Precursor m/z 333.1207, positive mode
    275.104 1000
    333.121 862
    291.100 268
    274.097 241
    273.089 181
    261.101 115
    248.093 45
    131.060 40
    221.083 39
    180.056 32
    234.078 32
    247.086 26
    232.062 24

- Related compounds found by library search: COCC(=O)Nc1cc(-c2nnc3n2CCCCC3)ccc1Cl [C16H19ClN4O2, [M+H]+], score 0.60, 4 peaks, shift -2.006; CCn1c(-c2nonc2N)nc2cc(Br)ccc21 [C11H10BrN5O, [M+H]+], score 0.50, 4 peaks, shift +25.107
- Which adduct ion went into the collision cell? [M+H]+
- Which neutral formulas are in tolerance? C16H12N8O (0.0 ppm), C13H21FN4OS2 (-2.0 ppm), C10H22FN2O7P (-4.3 ppm), C13H18F2N4O2S (+4.7 ppm); 36 CHNOPSFCl formulas within 5 ppm
- Candidate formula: C16H12N8O
- Structure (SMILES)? Cc1nc2ccc(-n3c(-c4nonc4N)nc4cnccc43)cc2[nH]1
- Instrument: Orbitrap ID-X
- Collision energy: NCE 20/45/60 merged
